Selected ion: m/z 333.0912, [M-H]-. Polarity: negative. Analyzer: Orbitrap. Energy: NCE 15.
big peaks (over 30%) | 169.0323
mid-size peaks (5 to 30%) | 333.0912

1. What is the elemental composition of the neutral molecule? C16H18N2O4S
2. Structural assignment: CCc1ccccc1S(=O)(=O)N(CC(=O)O)Cc1cccnc1
